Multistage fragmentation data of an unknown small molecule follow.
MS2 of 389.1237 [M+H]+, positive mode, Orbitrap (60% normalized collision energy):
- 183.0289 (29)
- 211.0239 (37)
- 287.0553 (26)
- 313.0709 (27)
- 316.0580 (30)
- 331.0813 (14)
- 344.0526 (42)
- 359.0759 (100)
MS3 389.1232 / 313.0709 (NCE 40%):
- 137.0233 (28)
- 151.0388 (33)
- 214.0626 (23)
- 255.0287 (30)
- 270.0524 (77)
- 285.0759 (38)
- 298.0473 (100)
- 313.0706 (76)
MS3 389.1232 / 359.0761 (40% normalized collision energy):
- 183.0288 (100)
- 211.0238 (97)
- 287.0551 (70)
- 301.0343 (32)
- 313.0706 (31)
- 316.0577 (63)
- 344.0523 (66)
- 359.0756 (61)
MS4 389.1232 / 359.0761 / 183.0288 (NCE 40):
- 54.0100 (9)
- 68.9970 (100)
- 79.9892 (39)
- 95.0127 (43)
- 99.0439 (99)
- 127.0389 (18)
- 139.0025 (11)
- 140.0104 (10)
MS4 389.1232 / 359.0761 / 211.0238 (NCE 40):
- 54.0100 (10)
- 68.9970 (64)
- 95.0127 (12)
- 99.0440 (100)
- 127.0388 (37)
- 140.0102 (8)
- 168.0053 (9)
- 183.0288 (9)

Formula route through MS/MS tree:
C20H21O8+, minus C3H8O2 gives C17H13O6+
C20H21O8+, minus C2H6 gives C18H15O8+
{"formula": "C20H20O8", "class": "Phenylpropanoids and polyketides > Flavonoids", "name": "3'-Demethylnobiletin", "smiles": "COc1ccc(-c2cc(=O)c3c(OC)c(OC)c(OC)c(OC)c3o2)cc1O", "reported_from": "Citrus reticulata, Citrus deliciosa, Citrus kinokuni, Citrus japonica"}
